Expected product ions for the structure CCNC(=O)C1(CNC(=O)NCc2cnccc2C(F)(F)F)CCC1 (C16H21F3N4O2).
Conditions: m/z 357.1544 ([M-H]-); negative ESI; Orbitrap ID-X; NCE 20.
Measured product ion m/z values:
Dominant (30-100%): [181.097]
Intermediate (5-30%): [41.998 155.118 175.048]
Minor (0-5%): [126.092]
